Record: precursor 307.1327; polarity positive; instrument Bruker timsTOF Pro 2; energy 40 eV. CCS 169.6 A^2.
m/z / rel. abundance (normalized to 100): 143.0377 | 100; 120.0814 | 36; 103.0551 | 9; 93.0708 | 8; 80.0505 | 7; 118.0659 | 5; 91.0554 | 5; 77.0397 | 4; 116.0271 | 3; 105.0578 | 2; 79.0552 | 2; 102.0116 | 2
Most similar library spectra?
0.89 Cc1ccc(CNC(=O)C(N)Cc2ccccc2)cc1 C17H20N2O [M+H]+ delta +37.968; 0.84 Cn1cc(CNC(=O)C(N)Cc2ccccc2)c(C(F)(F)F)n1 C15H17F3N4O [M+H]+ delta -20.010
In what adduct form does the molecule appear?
[M+H]+
Formulas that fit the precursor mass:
C10H16F2N6O3 (+0.7 ppm), C15H19ClN4O (+2.2 ppm), C17H19FO4 (-4.3 ppm), C8H13F3N10 (-7.4 ppm), C12H23ClN4OS (-8.8 ppm); 42 CHNOPSFCl formulas within 10 ppm
Molecular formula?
C15H19ClN4O
What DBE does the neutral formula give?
8
SMILES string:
Cc1nn(CC(=O)N2CCCC2c2ccc[nH]2)c(C)c1Cl
